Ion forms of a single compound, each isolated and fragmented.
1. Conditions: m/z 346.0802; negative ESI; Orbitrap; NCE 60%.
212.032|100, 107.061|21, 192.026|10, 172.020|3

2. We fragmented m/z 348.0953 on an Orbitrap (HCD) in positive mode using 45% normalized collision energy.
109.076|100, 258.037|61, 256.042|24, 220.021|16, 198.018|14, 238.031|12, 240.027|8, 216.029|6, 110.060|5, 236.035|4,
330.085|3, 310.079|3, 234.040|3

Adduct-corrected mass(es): 347.0875 from 346.0802 as [M-H]-; 347.0880 from 348.0953 as [M+H]+.
{"formula": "C17H12F3N3O2", "fragments": "from the [M-H]- precursor, 107.061 C6H7N2-", "smiles": "Cc1ccnc(NC(=O)c2c[nH]c3c(C(F)(F)F)cccc3c2=O)c1"}
